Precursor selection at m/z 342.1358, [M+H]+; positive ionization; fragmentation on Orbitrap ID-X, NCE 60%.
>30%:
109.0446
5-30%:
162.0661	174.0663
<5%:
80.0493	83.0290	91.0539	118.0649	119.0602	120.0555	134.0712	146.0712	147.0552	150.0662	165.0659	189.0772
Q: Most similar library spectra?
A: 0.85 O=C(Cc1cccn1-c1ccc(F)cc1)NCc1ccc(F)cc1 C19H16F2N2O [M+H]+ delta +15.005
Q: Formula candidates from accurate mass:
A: C17H16FN5O2 (-0.8 ppm), C14H20ClF4N3 (+1.0 ppm), C16H23NO5S (-3.4 ppm), C12H19N7O3S (+4.4 ppm); 27 CHNOPSFCl formulas within 5 ppm
Q: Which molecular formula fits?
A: C17H16FN5O2
Q: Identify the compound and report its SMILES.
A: O=C(NCc1ccc(F)cc1)N1CCc2nc3cc[nH]n3c(=O)c2C1
